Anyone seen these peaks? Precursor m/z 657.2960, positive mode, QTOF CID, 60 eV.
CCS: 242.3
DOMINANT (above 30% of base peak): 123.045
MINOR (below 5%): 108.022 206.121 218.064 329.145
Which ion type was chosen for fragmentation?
[2M+H]+
Which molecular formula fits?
C15H24N2O4S
Translate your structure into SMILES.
C(C)CS(=O)(=O)NC1CCN(C(=O)c2ccoc2CC)CC1
